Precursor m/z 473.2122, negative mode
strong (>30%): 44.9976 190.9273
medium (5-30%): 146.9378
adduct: [M+HCOO]-
neutral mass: 428.2136
formula: C22H26F2N6O
instrument: Orbitrap ID-X
collision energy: NCE 20
